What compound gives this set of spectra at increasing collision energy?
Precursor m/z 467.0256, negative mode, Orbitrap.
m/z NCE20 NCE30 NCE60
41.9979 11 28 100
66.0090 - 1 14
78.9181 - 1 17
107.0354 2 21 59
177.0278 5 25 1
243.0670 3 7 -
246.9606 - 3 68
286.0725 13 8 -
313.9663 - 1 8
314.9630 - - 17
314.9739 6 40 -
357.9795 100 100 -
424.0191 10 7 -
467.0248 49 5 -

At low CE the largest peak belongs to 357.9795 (C13H7BrN6O2-); by high CE, 41.9979 (CNO-) is largest.
Ionization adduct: [M-H]-. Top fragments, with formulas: 357.9795 C13H7BrN6O2-; 78.9181 Br-; 41.9979 CNO-. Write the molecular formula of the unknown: C20H14BrFN6O2. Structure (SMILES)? Cn1c(=O)[nH]c(=O)c2c1n1c(-c3ccc(Br)cc3)nnc1n2Cc1ccc(F)cc1.
